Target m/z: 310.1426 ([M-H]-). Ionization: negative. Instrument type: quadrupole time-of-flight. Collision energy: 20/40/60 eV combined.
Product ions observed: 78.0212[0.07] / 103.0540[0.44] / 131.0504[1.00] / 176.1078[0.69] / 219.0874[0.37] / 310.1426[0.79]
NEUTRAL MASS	311.1495
PRECURSOR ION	C15H16N7O-
FORMULA	C15H17N7O
SMILES	CN(C)C(=O)C(Cc1ccccc1)Nc1ccc2nnnn2n1
